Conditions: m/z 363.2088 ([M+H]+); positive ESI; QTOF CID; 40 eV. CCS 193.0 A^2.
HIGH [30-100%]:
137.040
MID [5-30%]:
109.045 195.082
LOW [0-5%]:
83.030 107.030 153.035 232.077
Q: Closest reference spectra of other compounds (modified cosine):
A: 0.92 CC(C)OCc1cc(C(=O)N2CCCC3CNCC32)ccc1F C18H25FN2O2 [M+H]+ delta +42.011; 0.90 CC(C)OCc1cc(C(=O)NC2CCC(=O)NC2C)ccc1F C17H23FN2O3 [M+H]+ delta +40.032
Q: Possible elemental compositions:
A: C22H31ClO2 (+0.7 ppm), C20H27FN2O3 (+2.6 ppm), C18H24F2N6 (-4.2 ppm); 41 CHNOPSFCl formulas within 10 ppm
Q: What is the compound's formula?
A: C20H27FN2O3
Q: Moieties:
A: amide, benzene ring, pyrrolidine, aryl fluoride
Q: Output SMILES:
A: CC(C)OCc1cc(C(=O)N2CCC(C(=O)N3CCCC3)C2)ccc1F
